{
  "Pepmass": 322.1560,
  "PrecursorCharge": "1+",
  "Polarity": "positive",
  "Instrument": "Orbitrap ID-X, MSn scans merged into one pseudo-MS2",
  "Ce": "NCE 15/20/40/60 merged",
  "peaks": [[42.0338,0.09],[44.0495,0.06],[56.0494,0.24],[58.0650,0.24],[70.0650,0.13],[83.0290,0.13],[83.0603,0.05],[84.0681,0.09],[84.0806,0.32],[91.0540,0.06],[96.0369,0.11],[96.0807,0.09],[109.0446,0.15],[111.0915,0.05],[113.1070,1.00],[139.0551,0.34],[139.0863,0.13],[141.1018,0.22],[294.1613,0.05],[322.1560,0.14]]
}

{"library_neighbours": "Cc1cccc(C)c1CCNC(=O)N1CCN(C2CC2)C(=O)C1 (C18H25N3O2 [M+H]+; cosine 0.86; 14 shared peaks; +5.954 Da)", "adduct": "[M+H]+", "formula": "C16H20FN3O3", "precursor_ion": "C16H21FN3O3+", "fragments": "139.0551 C8H8FO+; 113.1070 C6H13N2+; 84.0806 C5H10N+; 58.0650 C3H8N+; 56.0494 C3H6N+", "groups": "lactam, methoxy, urea, benzene ring, piperazine, aryl fluoride", "smiles": "COc1cc(F)cc(CNC(=O)N2CCN(C3CC3)C(=O)C2)c1"}
